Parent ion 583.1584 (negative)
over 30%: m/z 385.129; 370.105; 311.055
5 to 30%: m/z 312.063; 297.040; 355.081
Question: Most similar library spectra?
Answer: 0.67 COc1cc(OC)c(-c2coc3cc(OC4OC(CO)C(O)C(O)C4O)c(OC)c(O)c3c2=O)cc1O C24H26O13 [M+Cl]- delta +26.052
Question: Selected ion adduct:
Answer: [M+Cl]-
Question: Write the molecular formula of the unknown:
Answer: C27H32O12
Question: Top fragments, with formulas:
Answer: 385.129 C21H21O7-; 370.105 C20H18O7-; 355.081 C19H15O7-; 312.063 C17H12O6-; 311.055 C17H11O6-; 297.040 C16H9O6-
Question: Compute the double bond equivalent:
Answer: 12
Question: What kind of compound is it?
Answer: Flavonoids
Question: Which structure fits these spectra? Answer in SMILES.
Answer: COc1ccc(-c2oc3c(CCC(C)(C)O)c(OC4OC(CO)C(O)C(O)C4O)cc(O)c3c(=O)c2O)cc1
Question: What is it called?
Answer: Maohuoside A
Question: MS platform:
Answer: Orbitrap ID-X
Question: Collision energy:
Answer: 60% (normalized)
